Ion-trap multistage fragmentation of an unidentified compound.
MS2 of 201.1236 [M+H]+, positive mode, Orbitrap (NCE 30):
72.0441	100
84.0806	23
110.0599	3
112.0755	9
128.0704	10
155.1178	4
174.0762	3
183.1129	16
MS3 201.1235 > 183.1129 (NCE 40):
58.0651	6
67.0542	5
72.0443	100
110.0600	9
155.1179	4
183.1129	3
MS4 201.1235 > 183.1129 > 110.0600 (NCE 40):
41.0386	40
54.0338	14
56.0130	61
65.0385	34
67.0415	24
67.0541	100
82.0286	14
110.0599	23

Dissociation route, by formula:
C9H17N2O3+ -(H2O)-> C9H15N2O2+ -(C3H7NO)-> C6H8NO+
{"formula": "C9H16N2O3", "smiles": "CN(C)C(=O)N1CCCC(C(=O)O)C1"}
